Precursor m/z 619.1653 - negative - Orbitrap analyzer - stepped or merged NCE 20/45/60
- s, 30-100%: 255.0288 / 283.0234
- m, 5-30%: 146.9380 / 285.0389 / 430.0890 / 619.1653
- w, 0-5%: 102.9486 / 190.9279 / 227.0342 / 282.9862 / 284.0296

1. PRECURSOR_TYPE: [M-H]-
2. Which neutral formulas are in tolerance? C20H37ClF4N4O7S2 (-0.4 ppm), C18H42ClN4O11PS2 (+1.3 ppm), C29H32O15 (-2.5 ppm); 500 CHNOPSFCl formulas within 5 ppm
3. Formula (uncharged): C29H32O15
4. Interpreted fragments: 285.0389 C15H9O6-, 283.0234 C15H7O6-, 255.0288 C14H7O5-
5. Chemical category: Flavonoids / Flavonoid glycosides
6. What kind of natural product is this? Shikimates and Phenylpropanoids / Flavonoids / Flavonols
7. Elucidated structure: O=C(C)OC1C(O)C(C)OC(Oc2c(-c3ccc(O)cc3)oc3cc(OC4OC(C)C(O)C(O)C4O)cc(O)c3c2=O)C1O
8. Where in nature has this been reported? Psacalium megaphyllum
